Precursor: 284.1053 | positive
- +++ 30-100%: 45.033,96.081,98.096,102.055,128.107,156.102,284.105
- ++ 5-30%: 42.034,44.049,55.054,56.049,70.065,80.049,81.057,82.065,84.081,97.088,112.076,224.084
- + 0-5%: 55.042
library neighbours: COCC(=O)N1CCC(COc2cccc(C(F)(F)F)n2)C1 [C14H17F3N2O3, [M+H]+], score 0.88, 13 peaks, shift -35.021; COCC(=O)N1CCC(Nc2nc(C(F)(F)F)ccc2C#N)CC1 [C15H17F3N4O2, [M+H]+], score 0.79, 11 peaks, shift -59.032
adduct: [M+H]+
formula: C14H18ClNO3
fragments: 156.102 C8H14NO2+, 128.107 C7H14NO+, 98.096 C6H12N+, 96.081 C6H10N+, 45.033 C2H5O+
diagnostic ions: 84.081 = tetrahydropyridinium (piperidine type)
name: 1-[4-(2-chlorophenoxy)piperidin-1-yl]-2-methoxyethan-1-one
smiles: COCC(=O)N1CCC(Oc2ccccc2Cl)CC1
instrument: Orbitrap ID-X, MSn scans merged into one pseudo-MS2
collision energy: stepped or merged NCE 20/30/40/60
